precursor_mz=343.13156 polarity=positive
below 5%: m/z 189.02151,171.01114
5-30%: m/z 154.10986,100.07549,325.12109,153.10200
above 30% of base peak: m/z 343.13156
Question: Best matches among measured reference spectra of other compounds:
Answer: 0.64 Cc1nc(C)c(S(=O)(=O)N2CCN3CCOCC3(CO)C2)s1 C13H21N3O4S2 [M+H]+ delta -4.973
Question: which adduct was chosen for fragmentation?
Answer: [M+H]+
Question: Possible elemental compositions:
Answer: C8H17ClF2N10O (-0.2 ppm), C10H23ClN6O3S (+0.6 ppm), C15H22N2O5S (-1.9 ppm), C13H19ClF4N4 (+2.5 ppm), C14H25F2O3PS (+3.7 ppm); 36 CHNOPSFCl formulas within 5 ppm
Question: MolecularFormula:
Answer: C15H22N2O5S
Question: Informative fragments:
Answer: 100.07549 = methylene-morpholinium
Question: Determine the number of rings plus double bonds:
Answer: 6
Question: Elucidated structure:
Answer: O(C)c1ccccc1S(=O)(=O)N1CC(O)C(N2CCOCC2)C1
Question: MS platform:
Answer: Orbitrap ID-X
Question: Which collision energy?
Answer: NCE 20%
